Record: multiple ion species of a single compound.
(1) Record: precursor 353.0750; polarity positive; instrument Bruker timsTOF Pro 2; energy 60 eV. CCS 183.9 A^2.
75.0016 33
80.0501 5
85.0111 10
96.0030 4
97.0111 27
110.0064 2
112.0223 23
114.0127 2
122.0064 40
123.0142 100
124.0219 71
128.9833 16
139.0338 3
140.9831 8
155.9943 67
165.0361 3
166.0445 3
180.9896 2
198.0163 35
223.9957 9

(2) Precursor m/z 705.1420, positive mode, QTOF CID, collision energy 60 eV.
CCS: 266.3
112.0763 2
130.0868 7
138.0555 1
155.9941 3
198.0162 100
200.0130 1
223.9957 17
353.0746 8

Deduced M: 352.0677 from 353.0750 as [M+H]+; 352.0674 from 705.1420 as [2M+H]+.
1. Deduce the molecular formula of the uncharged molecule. C14H16N4O3S2
2. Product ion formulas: from the [2M+H]+ precursor, 223.9957 C8H6N3OS2+, 198.0162 C7H8N3S2+, 130.0868 C6H12NO2+
3. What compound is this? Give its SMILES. Cc1ccsc1-c1nsc(NC(=O)NC2CCC(C(=O)O)C2)n1
